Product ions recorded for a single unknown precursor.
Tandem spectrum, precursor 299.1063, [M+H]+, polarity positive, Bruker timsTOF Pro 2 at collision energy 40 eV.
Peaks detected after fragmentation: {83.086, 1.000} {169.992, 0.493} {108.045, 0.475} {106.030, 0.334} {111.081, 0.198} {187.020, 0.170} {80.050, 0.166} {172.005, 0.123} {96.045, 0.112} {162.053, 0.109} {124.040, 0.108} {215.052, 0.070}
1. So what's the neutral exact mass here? 298.0987
2. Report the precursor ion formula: C13H19N2O4S+
3. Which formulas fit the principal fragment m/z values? 169.992 C6H4NO3S+; 111.081 C7H11O+; 108.045 C6H6NO+; 106.030 C6H4NO+; 83.086 C6H11+
4. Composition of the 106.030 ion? C6H4NO+
5. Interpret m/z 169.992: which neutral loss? C7H15NO
6. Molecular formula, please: C13H18N2O4S
7. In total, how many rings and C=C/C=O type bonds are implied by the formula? 6
8. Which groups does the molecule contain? amide; phenol; sulfonamide; benzene ring
9. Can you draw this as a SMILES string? C=C(C)CC(C)C(=O)Nc1ccc(O)c(S(N)(=O)=O)c1
